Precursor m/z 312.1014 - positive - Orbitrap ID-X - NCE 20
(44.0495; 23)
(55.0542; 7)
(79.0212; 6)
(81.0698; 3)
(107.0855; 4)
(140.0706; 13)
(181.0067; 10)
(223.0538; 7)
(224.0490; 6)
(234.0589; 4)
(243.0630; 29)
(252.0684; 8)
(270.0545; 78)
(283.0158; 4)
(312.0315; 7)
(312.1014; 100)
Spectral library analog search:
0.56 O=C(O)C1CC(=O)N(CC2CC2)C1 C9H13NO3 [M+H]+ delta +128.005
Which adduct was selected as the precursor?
[M+H]+
Formula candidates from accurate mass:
C13H17N3O4S (+0.5 ppm), C12H15FN5O2P (-2.0 ppm), C14H10FN7O (+3.3 ppm), C8H12F3N7O3 (-4.0 ppm), C10H15F6NO3 (-4.8 ppm); 25 CHNOPSFCl formulas within 5 ppm
Molecular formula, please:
C13H17N3O4S
What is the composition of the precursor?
C13H18N3O4S+
Give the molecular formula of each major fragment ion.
270.0545 C10H12N3O4S+, 224.0490 C9H10N3O2S+, 223.0538 C10H11N2O2S+, 181.0067 C7H5N2O2S+, 44.0495 C2H6N+
Structure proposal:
CC(NS(=O)(=O)c1ccc2c(cnn2C(C)C)c1)C(=O)O
